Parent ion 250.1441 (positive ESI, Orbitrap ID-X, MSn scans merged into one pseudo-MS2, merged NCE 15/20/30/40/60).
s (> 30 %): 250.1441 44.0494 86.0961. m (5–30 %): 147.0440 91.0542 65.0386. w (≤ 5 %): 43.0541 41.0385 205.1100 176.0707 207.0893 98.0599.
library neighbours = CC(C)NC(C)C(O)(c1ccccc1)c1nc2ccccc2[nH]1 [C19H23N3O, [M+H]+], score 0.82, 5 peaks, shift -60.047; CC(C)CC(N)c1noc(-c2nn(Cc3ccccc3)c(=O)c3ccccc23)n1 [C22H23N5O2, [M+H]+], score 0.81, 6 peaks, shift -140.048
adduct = [M+H]+
candidate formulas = C14H19NO3 (+1.3 ppm), C7H19N7OS (-1.4 ppm), C12H21F2NS (+2.2 ppm); 5 CHNOPSFCl formulas within 5 ppm
formula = C14H19NO3
fragments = 147.0440 C9H7O2+; 86.0961 C5H12N+; 44.0494 C2H6N+
diagnostic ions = 91.0542 = benzyl/tropylium
class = Organoheterocyclic compounds > Benzopyrans > 1-benzopyrans
smiles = CCCN1CCOC2c3cc(O)ccc3OCC21
